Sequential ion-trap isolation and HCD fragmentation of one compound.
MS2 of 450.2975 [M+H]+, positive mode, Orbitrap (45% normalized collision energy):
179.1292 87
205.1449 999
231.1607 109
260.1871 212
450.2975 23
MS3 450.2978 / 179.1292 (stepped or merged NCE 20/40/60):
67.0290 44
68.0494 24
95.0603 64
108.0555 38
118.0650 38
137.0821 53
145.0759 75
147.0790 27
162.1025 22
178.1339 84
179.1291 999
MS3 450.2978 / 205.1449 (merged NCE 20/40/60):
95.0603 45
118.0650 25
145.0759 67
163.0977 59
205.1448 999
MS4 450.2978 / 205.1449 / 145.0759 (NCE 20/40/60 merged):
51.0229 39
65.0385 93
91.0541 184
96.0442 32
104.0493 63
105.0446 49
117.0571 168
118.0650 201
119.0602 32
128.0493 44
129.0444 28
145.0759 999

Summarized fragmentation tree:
C25H36N7O+, minus C16H21N3O gives C9H15N4+
C25H36N7O+, minus C14H19N3O gives C11H17N4+, minus C2H8N2 gives C9H9N2+
{"formula": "C25H35N7O", "smiles": "Cc1cc(N2CCCC2)nc(N2CCN(CC(=O)N3CCN(c4ccccc4)CC3)CC2)n1"}
